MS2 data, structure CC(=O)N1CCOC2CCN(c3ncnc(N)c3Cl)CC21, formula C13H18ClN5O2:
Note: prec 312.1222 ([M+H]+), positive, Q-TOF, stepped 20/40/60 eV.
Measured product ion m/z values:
Abundant: 312.1226 [C13H19ClN5O2+]. Less abundant: 100.0760 [C5H10NO+]; 126.0917 [C7H12NO+]; 157.0282; 209.0594 [C9H10ClN4+]; 227.0698 [C9H12ClN4O+]; 270.1114 [C11H17ClN5O+]. Low abundance: 86.0603 [C4H8NO+]; 100.9906; 112.0761 [C6H10NO+]; 145.0279 [C4H6ClN4+]; 197.0591 [C8H10ClN4+].
Ion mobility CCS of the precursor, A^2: 169.5
